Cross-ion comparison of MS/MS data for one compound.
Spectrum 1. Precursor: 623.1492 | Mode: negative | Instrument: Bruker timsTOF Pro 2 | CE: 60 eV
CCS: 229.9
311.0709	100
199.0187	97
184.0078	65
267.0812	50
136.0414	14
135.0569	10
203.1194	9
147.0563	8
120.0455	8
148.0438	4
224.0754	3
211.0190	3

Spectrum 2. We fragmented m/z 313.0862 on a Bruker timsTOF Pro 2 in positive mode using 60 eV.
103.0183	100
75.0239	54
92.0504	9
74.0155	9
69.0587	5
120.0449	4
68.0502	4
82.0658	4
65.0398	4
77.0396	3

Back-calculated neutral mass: 312.0782 from 623.1492 as [2M-H]-, 312.0789 from 313.0862 as [M+H]+.
Molecular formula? C13H16N2O5S. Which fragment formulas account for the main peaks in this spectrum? from the [2M-H]- precursor, 311.0709 C13H15N2O5S-, 267.0812 C12H15N2O3S-, 184.0078 C7H6NO3S-, 148.0438 C5H10NO2S-, 120.0455 C7H6NO-. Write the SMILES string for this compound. NC(=O)c1ccc(S(=O)(=O)N2CCC(CC(=O)O)C2)cc1.
